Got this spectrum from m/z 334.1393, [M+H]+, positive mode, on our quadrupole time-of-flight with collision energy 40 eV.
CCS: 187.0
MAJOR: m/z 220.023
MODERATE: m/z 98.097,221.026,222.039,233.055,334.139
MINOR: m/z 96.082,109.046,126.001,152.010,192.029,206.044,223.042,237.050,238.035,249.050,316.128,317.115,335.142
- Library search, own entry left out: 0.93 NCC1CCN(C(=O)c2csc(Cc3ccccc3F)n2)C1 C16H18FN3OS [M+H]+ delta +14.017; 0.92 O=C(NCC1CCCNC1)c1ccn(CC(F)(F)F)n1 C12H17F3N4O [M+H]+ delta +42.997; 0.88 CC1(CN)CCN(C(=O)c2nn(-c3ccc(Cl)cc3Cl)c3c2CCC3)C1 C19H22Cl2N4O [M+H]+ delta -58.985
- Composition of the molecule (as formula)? C17H20FN3OS
- Best-matching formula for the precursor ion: C17H21FN3OS+
- Write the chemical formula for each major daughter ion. 317.115 C17H18FN2OS+, 233.055 C12H10FN2S+, 222.039 C11H9FNOS+, 220.023 C11H7FNOS+, 98.097 C6H12N+
- Diagnostic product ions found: 109.046 = fluorobenzyl
- In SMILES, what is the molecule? C(=O)(NCC1CCCNC1)c1csc(Cc2ccc(F)cc2)n1
- Structure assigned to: 2-[(4-fluorophenyl)methyl]-N-[(piperidin-3-yl)methyl]-1,3-thiazole-4-carboxamide
